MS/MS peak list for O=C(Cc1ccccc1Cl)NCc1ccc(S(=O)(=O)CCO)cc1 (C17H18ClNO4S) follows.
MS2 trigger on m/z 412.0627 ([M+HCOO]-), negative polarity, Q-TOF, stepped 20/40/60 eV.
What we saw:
  125.0165;186 (C7H6Cl-)
  210.0230;242 (C9H8NO3S-)
  336.0475;999 (C16H15ClNO3S-)
  366.0572;211 (C17H17ClNO4S-)
CCS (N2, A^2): 187.1
